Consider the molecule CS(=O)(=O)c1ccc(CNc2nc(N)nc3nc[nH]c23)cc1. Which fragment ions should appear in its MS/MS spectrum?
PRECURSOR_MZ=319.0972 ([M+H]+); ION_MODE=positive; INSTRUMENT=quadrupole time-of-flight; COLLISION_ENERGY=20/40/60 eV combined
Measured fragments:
319.0981  100, 107.0498  91, 77.0393  13, 150.0653  12, 240.1122  12, 108.0491  9, 79.0549  3, 169.0323  2
